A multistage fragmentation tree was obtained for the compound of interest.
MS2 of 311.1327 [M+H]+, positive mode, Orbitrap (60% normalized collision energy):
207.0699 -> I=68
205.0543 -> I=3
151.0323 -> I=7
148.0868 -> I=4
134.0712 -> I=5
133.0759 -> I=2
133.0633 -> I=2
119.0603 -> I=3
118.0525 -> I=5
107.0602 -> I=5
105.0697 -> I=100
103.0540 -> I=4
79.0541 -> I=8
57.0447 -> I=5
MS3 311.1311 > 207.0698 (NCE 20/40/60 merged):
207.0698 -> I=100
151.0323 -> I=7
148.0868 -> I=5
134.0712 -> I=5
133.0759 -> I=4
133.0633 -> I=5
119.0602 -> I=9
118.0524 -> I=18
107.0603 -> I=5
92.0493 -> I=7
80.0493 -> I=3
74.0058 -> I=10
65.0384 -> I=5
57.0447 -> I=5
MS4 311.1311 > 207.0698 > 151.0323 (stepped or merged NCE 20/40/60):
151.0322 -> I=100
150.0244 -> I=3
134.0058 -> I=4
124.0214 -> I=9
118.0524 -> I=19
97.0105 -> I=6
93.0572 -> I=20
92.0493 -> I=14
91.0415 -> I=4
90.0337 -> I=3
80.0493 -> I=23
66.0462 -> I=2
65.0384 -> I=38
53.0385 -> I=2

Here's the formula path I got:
C17H19N4S+ -(C8H8)-> C9H11N4S+ -(C2H4N2)-> C7H7N2S+
Question: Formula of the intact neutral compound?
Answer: C17H18N4S
Question: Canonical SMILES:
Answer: Cc1ccc(CSc2nnc(-c3ccc(N)cc3)n2C)cc1
Question: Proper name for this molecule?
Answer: 4-{4-methyl-5-[(4-methylbenzyl)sulfanyl]-4H-1,2,4-triazol-3-yl}aniline
